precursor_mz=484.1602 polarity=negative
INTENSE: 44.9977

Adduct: [M+HCOO]-
Neutral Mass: 439.1620
Formula: C23H20F3N5O
Groups: amide; aniline nitrogen; nitrile; benzene ring; pyrazole; trifluoromethyl
Smiles: N#Cc1ccc(N2CCCN(C(=O)c3ccn(-c4cccc(C(F)(F)F)c4)n3)CC2)cc1
Instrument: Orbitrap ID-X
Collision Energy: 60% (normalized)
